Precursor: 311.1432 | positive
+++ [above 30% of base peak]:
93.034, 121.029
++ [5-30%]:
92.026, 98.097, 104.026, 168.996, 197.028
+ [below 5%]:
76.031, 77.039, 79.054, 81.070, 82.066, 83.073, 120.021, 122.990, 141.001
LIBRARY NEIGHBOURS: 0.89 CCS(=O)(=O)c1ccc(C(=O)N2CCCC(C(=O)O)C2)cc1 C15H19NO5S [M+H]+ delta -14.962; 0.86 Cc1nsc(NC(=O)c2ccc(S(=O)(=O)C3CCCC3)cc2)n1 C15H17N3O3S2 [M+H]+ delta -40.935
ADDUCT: [M+H]+
FORMULA: C15H22N2O3S
FRAGMENTS: 197.028 C9H9O3S+, 168.996 C7H5O3S+, 104.026 C7H4O+, 98.097 C6H12N+, 93.034 C6H5O+
SMILES: C1(NC(=O)c2ccc(S(=O)(=O)CC)cc2)CCNC1(C)C
INSTRUMENT: Bruker timsTOF Pro 2
COLLISION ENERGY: 60 eV
CCS: 181.9
